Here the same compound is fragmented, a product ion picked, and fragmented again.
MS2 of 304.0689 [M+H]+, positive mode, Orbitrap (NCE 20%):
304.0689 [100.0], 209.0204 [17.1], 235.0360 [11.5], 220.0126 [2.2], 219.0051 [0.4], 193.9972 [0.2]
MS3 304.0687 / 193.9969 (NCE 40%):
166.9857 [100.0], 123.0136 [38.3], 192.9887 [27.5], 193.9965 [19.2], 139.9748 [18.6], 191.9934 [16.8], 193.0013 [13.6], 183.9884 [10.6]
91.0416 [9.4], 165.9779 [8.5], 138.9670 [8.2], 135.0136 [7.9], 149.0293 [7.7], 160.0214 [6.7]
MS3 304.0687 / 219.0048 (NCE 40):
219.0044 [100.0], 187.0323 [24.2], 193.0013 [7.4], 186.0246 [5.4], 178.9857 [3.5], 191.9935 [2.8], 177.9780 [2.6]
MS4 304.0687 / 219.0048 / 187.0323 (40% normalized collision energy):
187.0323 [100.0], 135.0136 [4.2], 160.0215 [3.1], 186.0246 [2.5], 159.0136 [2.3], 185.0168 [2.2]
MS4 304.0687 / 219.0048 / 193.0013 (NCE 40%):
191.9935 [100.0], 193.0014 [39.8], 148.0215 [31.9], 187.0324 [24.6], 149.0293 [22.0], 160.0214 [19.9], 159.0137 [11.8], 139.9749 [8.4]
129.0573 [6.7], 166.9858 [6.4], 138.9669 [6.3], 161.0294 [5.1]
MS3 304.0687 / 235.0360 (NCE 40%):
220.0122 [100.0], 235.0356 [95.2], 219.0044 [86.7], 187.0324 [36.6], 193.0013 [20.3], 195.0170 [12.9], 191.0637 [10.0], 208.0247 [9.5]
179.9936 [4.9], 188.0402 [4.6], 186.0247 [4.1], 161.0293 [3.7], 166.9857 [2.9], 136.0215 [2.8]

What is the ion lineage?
C13H14N5S2+, minus C5H8N3 gives C8H6N2S2+
C13H14N5S2+, minus C3H7N3 gives C10H7N2S2+, minus S gives C10H7N2S+
C13H14N5S2+, minus C3H7N3 gives C10H7N2S2+, minus CN gives C9H7NS2+
C13H14N5S2+, minus C2H3N3 gives C11H11N2S2+
formula	C13H13N5S2
name	4-(methylsulfanyl)-2-[3-(2H-1,2,3-triazol-2-yl)azetidin-1-yl]-1,3-benzothiazole
smiles	n1(C2CN(c3nc4c(SC)cccc4s3)C2)nccn1
